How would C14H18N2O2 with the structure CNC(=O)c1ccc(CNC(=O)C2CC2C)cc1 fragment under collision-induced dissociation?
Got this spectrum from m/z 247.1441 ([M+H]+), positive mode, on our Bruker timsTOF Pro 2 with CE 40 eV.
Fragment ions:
77.039 2, 83.049 3, 90.046 5, 91.054 6, 107.049 4, 118.041 4, 120.081 100, 148.076 7
